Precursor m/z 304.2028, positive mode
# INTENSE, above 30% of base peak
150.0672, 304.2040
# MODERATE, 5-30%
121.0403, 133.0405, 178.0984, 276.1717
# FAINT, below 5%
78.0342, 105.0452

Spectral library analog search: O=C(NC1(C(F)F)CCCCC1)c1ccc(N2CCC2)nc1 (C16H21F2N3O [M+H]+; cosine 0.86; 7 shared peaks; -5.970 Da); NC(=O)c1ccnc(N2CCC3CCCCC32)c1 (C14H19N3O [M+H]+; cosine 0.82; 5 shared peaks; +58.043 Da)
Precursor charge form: [M+H]+
Formula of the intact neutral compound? C17H25N3O2
What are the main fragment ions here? 276.1717 C15H22N3O2+, 178.0984 C9H12N3O+, 150.0672 C7H8N3O+
What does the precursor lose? C2H4 (ethylene) to 276.1717
Give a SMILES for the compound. COCC1(NC(=O)c2ccc(N3CCC3)nc2)CCCCC1
Name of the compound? 6-(azetidin-1-yl)-N-[1-(methoxymethyl)cyclohexyl]pyridine-3-carboxamide
MS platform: Bruker timsTOF Pro 2
Which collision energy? 20/40/60 eV combined
Collision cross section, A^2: 182.8
